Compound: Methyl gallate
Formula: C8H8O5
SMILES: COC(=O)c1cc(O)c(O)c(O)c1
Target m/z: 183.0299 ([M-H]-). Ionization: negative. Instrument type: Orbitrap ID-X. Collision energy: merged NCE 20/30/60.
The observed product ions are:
strong (>30%): 183.0293 124.0162
medium (5-30%): 168.0060 78.0106 140.0112
weak (<5%): 139.0035 111.0084 136.9877 106.0056
